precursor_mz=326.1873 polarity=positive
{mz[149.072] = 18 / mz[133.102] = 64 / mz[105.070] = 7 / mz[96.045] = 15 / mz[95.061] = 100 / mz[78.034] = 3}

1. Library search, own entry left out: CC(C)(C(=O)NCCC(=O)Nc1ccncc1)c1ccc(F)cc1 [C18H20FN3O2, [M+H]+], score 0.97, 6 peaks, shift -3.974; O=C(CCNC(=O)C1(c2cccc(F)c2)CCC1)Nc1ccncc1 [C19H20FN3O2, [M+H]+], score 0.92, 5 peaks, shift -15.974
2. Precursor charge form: [M+H]+
3. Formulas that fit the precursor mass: C9H24FN9OS (-2.6 ppm), C10H25FN7O2P (+2.7 ppm), C19H23N3O2 (+3.1 ppm), C14H21F2N7 (-8.1 ppm); 27 CHNOPSFCl formulas within 10 ppm
4. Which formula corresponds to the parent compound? C19H23N3O2
5. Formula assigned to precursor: C19H24N3O2+
6. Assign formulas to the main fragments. 149.072 C8H9N2O+, 133.102 C10H13+, 96.045 C5H6NO+, 95.061 C5H7N2+
7. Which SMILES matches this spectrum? Cc1ccc(C(C)(C)C(=O)NCCC(=O)Nc2ccncc2)cc1
8. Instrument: Bruker timsTOF Pro 2
9. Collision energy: 40 eV
10. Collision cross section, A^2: 186.0
